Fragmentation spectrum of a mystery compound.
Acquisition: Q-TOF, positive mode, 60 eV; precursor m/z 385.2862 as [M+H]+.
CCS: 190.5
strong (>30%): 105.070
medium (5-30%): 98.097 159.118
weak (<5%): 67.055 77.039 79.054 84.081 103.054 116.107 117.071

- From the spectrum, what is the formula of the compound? C24H36N2O2
- Predicted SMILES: Cc1ccccc1C1(C(=O)N2CCC(OCCN3CCCC3)CC2)CCCC1
